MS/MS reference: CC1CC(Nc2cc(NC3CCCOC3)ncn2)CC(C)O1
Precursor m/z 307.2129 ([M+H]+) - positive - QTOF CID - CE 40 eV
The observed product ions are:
peakList = [(67.0548, 4, "C5H7+"), (69.0702, 10, "C5H9+"), (84.0562, 3), (85.0650, 7, "C5H9O+"), (111.0675, 33, "C4H7N4+"), (135.0662, 2, "C6H7N4+"), (137.0833, 8, "C6H9N4+"), (150.1032, 6, "C8H12N3+"), (168.1136, 8), (177.1136, 2, "C9H13N4+"), (195.1248, 100, "C9H15N4O+"), (221.1403, 31, "C11H17N4O+"), (223.1560, 17, "C11H19N4O+"), (247.1570, 3, "C13H19N4O+"), (263.1869, 4, "C14H23N4O+"), (307.2137, 59, "C16H27N4O2+")]
CCS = 183.8
